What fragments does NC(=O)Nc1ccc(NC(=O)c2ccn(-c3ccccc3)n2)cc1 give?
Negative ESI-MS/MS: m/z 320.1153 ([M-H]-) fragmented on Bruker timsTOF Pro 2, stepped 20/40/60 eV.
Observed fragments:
#m/z  intensidade
92.0511  0.32
116.0502  0.03
143.0613  0.79
277.1103  0.06
320.1165  1.00
